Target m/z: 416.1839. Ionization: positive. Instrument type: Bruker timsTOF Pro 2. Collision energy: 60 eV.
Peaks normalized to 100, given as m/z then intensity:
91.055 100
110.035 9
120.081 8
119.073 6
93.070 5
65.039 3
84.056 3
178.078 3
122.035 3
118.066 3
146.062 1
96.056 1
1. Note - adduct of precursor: [M+H]+
2. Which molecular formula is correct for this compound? C22H21N7O2
3. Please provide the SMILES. O=C(NCc1ccc(Cn2cncn2)cc1)C(=O)Nc1ccnn1Cc1ccccc1
